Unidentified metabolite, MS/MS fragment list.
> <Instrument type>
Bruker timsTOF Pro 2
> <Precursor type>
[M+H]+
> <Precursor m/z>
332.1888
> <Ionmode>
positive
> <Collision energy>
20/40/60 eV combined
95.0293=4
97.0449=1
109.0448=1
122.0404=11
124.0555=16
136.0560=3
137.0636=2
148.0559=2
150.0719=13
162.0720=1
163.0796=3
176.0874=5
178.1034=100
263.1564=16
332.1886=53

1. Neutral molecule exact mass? 331.1808
2. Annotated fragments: 263.1564 C15H20FN2O+, 178.1034 C11H13FN+, 176.0874 C11H11FN+, 150.0719 C9H9FN+, 136.0560 C8H7FN+, 124.0555 C7H7FN+, 122.0404 C7H5FN+, 95.0293 C6H4F+
3. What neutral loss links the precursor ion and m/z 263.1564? C2H3N3
4. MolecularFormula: C17H22FN5O
5. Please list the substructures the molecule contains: amide, aniline nitrogen, benzene ring, piperidine, aryl fluoride
6. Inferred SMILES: CN(C(=O)CCn1cncn1)C1CCN(c2ccc(F)cc2)CC1
